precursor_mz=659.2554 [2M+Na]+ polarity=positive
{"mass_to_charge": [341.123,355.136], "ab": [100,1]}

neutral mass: 318.1328
formula: C15H18N4O4
instrument: Bruker timsTOF Pro 2
collision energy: 40 eV
ccs: 231.9
